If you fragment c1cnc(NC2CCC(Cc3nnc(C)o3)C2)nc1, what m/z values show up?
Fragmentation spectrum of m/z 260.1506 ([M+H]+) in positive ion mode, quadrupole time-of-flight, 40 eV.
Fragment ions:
mz=67.0549 intensity=3.7
mz=79.0300 intensity=12.7
mz=79.0552 intensity=3.4
mz=81.0707 intensity=7.7
mz=96.0563 intensity=100.0
mz=99.0560 intensity=53.9
mz=123.0922 intensity=2.5
mz=165.1032 intensity=24.4
mz=201.1136 intensity=4.7
mz=204.1140 intensity=8.0
mz=218.1397 intensity=3.8
